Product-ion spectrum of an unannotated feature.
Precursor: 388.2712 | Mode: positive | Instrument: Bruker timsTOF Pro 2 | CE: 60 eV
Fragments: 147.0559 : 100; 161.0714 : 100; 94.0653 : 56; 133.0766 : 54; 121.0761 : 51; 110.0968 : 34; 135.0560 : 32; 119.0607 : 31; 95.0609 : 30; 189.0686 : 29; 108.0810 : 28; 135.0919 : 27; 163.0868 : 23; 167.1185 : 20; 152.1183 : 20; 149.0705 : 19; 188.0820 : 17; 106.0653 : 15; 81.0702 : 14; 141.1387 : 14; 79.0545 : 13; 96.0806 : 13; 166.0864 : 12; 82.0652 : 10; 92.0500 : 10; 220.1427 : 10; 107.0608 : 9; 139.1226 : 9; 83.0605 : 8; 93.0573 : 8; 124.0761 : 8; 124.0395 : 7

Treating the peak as [M+H]+ leaves a neutral of 388.2712 - 1.0073 = 387.2639 Da.
Within 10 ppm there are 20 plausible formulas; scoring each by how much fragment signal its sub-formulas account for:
C21H33N5O2 +1.3 ppm, 95%
C16H34ClN9 +3.5 ppm, 79%
C19H32F3N5 +7.6 ppm, 63%
C16H31F2N9 -8.1 ppm, 66%
The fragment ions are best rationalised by C21H33N5O2 (delta +1.3 ppm, RDBE 8).
Main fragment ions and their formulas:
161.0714 C9H9N2O+, loss of C12H25N3O
147.0559 C8H7N2O+, loss of C13H27N3O
135.0560 C7H7N2O+, loss of C14H27N3O
133.0766 C8H9N2+, loss of C13H25N3O2
121.0761 C7H9N2+, loss of C14H25N3O2
119.0607 C7H7N2+, loss of C14H27N3O2
110.0968 C7H12N+, loss of C14H22N4O2
95.0609 C5H7N2+, loss of C16H27N3O2
94.0653 C6H8N+, loss of C15H26N4O2
Fragments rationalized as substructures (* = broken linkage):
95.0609 *C(*)c1cncn1C
94.0653 *C1CCN(C)CC1*
These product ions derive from CCCN1C(=O)CCC(C(=O)N2CC3CCN(C)CC3C2)C1c1cncn1C, molecular formula C21H33N5O2.
